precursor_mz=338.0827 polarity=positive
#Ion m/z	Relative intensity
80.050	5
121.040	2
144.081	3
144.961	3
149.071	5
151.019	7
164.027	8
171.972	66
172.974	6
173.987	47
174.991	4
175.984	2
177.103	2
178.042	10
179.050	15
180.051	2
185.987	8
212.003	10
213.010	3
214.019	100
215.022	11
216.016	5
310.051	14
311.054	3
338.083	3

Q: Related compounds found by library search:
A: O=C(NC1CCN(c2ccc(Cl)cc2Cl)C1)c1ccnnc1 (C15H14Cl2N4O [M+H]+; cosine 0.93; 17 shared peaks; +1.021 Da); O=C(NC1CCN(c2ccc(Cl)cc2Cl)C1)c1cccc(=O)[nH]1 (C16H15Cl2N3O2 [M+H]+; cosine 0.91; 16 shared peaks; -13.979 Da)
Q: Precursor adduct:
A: [M+H]+
Q: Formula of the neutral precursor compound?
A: C16H17Cl2N3O
Q: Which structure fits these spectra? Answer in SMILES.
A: O=C(NC1CCN(c2ccc(Cl)cc2Cl)C1)C1(C#N)CCC1
Q: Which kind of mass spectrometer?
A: Bruker timsTOF Pro 2
Q: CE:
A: 40 eV
Q: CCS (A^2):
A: 180.4
